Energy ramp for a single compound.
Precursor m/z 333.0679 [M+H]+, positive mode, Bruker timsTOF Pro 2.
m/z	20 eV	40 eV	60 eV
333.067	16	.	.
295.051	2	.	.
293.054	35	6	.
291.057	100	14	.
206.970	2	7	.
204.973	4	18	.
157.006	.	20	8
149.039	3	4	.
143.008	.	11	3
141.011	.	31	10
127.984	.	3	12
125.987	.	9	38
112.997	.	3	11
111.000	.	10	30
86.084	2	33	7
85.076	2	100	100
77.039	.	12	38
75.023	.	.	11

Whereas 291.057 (C11H16ClN2O3S+) is the most intense fragment under gentle conditions, 85.076 (C4H9N2+) prevails under harsh ones.
{"formula": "C13H17ClN2O4S", "name": "1-[4-(4-chloro-3-methoxybenzenesulfonyl)piperazin-1-yl]ethan-1-one", "smiles": "COc1cc(S(=O)(=O)N2CCN(C(C)=O)CC2)ccc1Cl"}
